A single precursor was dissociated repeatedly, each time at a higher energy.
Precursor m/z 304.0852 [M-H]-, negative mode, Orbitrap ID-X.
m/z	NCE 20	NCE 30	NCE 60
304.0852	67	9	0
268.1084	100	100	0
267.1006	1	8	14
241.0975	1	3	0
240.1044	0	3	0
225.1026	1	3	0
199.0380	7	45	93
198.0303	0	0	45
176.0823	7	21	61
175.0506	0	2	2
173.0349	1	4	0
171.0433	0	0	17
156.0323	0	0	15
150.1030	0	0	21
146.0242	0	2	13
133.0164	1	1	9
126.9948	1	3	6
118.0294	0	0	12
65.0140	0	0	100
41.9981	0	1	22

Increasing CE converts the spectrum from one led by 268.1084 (C15H14N3O2-) to one led by 65.0140 (C3HN2-).
Q: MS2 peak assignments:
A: 268.1084 C15H14N3O2-; 199.0380 C10H5N3O2-; 198.0303 C10H4N3O2-; 176.0823 C9H10N3O-; 171.0433 C9H5N3O-; 150.1030 C8H12N3-; 118.0294 C7H4NO-; 65.0140 C3HN2-
Q: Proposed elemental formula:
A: C15H16ClN3O2
Q: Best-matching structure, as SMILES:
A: Clc1ccc(O)cc1C(=O)Nc1cc(C2CCCC2)[nH]n1
